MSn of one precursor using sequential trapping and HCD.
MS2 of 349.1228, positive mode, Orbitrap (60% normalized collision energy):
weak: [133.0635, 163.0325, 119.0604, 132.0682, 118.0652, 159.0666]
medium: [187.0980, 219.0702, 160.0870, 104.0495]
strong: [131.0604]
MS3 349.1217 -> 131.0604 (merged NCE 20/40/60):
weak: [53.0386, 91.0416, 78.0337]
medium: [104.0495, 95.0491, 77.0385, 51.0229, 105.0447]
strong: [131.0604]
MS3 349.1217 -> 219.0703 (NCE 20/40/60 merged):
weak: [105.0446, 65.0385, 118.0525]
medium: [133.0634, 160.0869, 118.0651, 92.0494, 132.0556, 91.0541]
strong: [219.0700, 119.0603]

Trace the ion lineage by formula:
C18H17N6S+ -(C10H10N4S)-> C8H7N2+
C18H17N6S+ -(C8H6N2)-> C10H11N4S+
Question: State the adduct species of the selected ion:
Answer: [M+H]+
Question: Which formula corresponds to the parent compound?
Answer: C18H16N6S
Question: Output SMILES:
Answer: CCn1c2ccccc2n2c(SCc3nc4ccccc4[nH]3)nnc12
